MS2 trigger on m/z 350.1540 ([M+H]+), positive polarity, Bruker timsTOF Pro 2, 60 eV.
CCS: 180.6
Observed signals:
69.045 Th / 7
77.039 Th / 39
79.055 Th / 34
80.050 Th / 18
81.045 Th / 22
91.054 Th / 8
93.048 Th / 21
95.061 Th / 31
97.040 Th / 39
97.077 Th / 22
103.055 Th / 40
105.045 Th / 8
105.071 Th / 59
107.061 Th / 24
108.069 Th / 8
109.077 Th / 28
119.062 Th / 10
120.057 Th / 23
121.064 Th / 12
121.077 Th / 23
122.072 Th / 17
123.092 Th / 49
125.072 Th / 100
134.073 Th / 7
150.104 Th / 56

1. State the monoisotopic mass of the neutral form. 349.1460
2. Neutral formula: C17H23N3O3S
3. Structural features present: sulfonamide, benzene ring, morpholine, pyrazole
4. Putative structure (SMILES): CCc1ccccc1S(=O)(=O)N1CCOC(c2cnn(CC)c2)C1
5. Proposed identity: 2-(1-ethyl-1H-pyrazol-4-yl)-4-(2-ethylbenzenesulfonyl)morpholine
